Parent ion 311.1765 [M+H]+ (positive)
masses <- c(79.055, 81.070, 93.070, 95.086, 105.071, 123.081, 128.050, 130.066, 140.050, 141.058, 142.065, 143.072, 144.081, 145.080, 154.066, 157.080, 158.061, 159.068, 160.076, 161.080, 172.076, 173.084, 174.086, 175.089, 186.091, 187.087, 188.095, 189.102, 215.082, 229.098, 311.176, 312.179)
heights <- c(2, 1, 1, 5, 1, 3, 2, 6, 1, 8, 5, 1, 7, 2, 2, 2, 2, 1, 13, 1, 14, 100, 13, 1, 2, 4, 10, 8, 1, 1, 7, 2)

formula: C19H22N2O2
precursor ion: C19H23N2O2+
fragments: 173.084 C11H11NO+; 172.076 C11H10NO+; 160.076 C10H10NO+
smiles: COc1cc(CNC(=O)C2CC23CCCC3)c2ccccc2n1
name: N-[(2-methoxyquinolin-4-yl)methyl]spiro[2.4]heptane-1-carboxamide
instrument: Bruker timsTOF Pro 2
collision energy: 40 eV
ccs: 177.9
